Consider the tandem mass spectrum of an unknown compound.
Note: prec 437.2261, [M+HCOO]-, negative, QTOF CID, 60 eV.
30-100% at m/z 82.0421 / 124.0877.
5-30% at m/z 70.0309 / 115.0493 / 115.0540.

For [M+HCOO]- the neutral molecule weighs 437.2261 - 44.9982 = 392.2279.
Elemental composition C17H28N8O3 (-1.4 ppm, RDBE 8), picked from 51 formulas within 10 ppm.
Main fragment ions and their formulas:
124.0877 C6H10N3-, loss of C12H19N5O5
82.0421 C3H4N3-, loss of C15H25N5O5
70.0309 C3H4NO-, loss of C15H25N7O4
Verdict: CC(C)n1nccc1NC(=O)NCC(O)CNC(=O)Nc1ccnn1C(C)C (formula C17H28N8O3).
